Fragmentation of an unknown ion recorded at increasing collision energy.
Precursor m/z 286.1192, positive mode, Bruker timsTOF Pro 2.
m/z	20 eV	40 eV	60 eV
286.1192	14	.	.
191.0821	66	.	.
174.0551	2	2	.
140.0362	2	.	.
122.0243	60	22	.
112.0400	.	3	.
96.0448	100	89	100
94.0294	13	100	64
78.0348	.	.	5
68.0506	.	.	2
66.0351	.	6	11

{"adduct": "[M+H]+", "formula": "C15H15N3O3", "smiles": "O=C(c1cccc(=O)[nH]1)N1CCC(Oc2ccncc2)C1"}
